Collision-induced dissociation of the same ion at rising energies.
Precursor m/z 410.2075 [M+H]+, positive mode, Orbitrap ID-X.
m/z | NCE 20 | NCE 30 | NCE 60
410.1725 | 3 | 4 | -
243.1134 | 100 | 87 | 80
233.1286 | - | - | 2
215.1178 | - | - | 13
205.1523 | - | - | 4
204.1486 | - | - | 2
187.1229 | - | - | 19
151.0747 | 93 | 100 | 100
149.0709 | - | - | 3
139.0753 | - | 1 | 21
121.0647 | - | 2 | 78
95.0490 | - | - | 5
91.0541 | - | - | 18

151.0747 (C9H11O2+) becomes the base peak at high energy, while 243.1134 (C14H15N2O2+) holds that role at low energy.
{"fragments": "243.1134 C14H15N2O2+, 215.1178 C13H15N2O+, 187.1229 C12H15N2+, 151.0747 C9H11O2+, 139.0753 C8H11O2+, 121.0647 C8H9O+, 91.0541 C7H7+", "formula": "C23H27N3O4", "class": "Organic acids and derivatives > Carboxylic acids and derivatives > Amino acids, peptides, and analogues", "smiles": "COc1ccc(CNC(=O)c2ccc3c(c2)N(C)C(=O)C2CCCCN32)c(OC)c1", "name": "N-[(2,4-DIMETHOXYPHENYL)METHYL]-5-METHYL-6-OXO-5H,6H,6AH,7H,8H,9H,10H-PYRIDO[1,2-A]QUINOXALINE-3-CARBOXAMIDE"}
